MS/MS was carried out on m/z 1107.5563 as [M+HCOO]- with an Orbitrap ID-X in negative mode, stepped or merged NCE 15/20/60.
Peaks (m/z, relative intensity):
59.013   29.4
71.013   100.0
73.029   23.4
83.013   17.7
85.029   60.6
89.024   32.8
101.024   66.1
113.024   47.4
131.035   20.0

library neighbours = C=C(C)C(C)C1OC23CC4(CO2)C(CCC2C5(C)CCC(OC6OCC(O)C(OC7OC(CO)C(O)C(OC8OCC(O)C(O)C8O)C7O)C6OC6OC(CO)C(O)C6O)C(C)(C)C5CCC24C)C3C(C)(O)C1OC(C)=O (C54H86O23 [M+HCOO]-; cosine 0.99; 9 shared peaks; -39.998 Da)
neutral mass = 1062.5611
formula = C52H86O22
diagnostic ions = 113.024 = hexuronic-acid or hexose ring fragment, 59.013 = acetate or sugar cross-ring ion
class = Triterpenoids
groups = alcohol, glycoside
name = desglucoanagalloside B
smiles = CC1(C)CCC23COC4(CCC5C6(C)CCC(OC7OCC(OC8OC(CO)C(O)C(O)C8OC8OCC(O)C(O)C8O)C(O)C7OC7OC(CO)C(O)C(O)C7O)C(C)(CO)C6CCC5(C)C4(C)CC2O)C3C1
